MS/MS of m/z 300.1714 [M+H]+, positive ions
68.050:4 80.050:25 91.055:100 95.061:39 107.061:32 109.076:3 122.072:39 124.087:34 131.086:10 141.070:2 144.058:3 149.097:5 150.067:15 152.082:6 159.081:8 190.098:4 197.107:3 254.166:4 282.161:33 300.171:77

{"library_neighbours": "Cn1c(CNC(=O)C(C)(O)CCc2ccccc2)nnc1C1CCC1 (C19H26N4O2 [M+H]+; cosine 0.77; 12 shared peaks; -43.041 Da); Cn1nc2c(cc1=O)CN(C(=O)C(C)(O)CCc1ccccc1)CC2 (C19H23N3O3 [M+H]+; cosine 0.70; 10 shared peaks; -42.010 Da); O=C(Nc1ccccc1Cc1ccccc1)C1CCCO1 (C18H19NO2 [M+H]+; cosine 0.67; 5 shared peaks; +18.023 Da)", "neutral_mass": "299.1634", "formula": "C17H21N3O2", "fragments": "122.072 C6H8N3+; 95.061 C5H7N2+; 91.055 C7H7+", "smiles": "CC(O)(CCc1ccccc1)C(=O)N1CCc2[nH]ncc2C1", "instrument": "Bruker timsTOF Pro 2", "collision_energy": "20/40/60 eV combined", "ccs": "168.2"}
